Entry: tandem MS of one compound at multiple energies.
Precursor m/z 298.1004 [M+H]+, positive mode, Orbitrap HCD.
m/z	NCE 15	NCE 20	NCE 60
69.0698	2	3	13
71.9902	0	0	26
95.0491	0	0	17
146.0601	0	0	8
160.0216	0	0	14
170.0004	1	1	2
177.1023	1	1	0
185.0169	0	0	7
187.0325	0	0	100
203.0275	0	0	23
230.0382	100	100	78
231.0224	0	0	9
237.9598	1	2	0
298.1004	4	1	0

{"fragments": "230.0382 C11H8N3OS+; 203.0275 C10H7N2OS+; 69.0698 C5H9+", "formula": "C16H15N3OS", "smiles": "CC(C)=CCn1cnc2c(-c3ccccc3)nsc2c1=O"}
